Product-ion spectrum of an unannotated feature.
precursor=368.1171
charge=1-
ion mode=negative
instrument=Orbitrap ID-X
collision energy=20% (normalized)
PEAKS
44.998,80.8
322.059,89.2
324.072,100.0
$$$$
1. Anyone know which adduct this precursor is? [M+Cl]-
2. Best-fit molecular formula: C20H19N3O2
3. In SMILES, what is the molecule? CC(NC(=O)Cn1cnc(-c2ccccc2)cc1=O)c1ccccc1
